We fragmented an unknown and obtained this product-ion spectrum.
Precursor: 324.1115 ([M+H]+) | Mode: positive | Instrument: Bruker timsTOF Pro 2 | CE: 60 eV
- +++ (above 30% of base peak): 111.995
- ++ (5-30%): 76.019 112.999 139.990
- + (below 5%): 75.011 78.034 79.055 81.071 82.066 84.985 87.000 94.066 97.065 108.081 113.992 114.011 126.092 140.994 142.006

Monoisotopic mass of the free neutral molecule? 323.1037. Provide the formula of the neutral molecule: C15H18ClN3O3. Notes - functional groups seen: amide; pyridine; pyrrolidine; aryl chloride. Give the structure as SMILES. CNC(=O)C12CCOCC1CN(C(=O)c1cncc(Cl)c1)C2. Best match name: (3aR,7aR)-2-(5-chloropyridine-3-carbonyl)-N-methyl-octahydropyrano[3,4-c]pyrrole-7a-carboxamide.
